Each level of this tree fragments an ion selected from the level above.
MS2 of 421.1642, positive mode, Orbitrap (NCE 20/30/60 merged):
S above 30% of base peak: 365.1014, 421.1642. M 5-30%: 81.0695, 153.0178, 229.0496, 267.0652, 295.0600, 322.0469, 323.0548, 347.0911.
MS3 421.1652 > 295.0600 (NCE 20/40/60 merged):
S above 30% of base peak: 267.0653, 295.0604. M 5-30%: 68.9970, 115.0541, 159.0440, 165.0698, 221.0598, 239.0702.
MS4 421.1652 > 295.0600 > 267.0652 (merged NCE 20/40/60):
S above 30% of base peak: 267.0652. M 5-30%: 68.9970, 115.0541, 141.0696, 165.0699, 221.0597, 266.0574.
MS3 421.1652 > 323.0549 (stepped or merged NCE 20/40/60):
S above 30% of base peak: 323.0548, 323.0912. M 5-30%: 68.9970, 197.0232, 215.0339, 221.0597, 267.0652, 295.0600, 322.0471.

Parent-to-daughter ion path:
C25H25O6+ -(C8H14O)-> C17H11O5+ -(CO)-> C16H11O4+
C25H25O6+ -(C7H14)-> C18H11O6+
Adduct: [M+H]+
Formula: C25H24O6
Smiles: CC(C)=CCc1c(-c2ccc(O)c3c2OC(C)(C)C=C3)oc2cc(O)cc(O)c2c1=O
Name: Kuwanon A
